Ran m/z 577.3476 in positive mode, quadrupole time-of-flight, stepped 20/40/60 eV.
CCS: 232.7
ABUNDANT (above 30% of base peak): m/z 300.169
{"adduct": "[2M+Na]+", "formula": "C15H23N3O2"}
